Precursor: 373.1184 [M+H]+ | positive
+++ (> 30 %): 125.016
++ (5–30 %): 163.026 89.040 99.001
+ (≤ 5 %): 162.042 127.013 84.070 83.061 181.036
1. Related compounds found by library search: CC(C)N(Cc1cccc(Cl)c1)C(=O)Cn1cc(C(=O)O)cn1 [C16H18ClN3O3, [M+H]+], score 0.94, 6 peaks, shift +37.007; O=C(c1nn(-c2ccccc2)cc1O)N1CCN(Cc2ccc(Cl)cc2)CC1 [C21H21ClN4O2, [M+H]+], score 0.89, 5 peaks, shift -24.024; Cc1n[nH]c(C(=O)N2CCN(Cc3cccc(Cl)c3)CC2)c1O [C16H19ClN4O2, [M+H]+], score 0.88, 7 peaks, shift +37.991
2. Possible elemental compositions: C13H18FN6O4P (0.0 ppm), C17H17ClN6O2 (+2.6 ppm), C20H21O5P (-4.1 ppm), C11H16N8O7 (-8.3 ppm); 127 CHNOPSFCl formulas within 10 ppm
3. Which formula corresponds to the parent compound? C17H17ClN6O2
4. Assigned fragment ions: 163.026 C6H3N4O2+; 162.042 C6H4N5O+; 125.016 C7H6Cl+; 89.040 C7H5+
5. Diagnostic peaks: 125.016 = chlorobenzyl
6. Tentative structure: c1cc(Cl)cc(CN2CCN(C(=O)c3n[nH]c4c(=O)[nH]cnc34)CC2)c1
7. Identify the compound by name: 3-{4-[(3-chlorophenyl)methyl]piperazine-1-carbonyl}-1H,6H,7H-pyrazolo[4,3-d]pyrimidin-7-one
8. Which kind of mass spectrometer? Bruker timsTOF Pro 2
9. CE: 60 eV
10. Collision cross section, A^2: 193.1
